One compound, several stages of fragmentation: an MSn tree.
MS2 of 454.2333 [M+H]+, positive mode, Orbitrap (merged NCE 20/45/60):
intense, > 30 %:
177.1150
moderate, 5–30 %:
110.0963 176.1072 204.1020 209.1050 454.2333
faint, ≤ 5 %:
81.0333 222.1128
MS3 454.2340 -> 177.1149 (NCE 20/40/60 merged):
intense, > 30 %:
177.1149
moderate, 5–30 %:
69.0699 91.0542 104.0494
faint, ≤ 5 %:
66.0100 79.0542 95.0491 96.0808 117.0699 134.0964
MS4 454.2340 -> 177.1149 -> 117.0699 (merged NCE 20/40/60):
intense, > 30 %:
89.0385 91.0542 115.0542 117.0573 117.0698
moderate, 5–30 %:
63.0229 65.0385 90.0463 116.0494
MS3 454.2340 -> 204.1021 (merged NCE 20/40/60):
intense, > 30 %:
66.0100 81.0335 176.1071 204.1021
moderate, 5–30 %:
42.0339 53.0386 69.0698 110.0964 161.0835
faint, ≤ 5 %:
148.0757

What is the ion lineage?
C25H32N3O5+ -(C14H17N2O4)-> C11H15NO+ -(C2H6NO)-> C9H9+
1. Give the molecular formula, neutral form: C25H31N3O5
2. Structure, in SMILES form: CCc1cc(-c2noc(-c3cc(OC)nc(C4CCCC4)c3)n2)cc(C)c1OCC(O)CO
3. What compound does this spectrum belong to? Cenerimod
